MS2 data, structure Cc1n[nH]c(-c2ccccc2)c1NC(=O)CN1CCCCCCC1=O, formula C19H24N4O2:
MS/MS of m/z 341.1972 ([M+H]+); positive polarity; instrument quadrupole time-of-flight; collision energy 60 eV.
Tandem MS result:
Tall (30-100%): [112.112 [C7H14N+]]
Medium (5-30%): [81.070 [C6H9+]	84.082 [C5H10N+]	95.087 [C7H11+]	96.080 [C6H10N+]	140.107 [C8H14NO+]]
Short (0-5%): [67.055 [C5H7+]	70.064 [C4H8N+]	79.052]
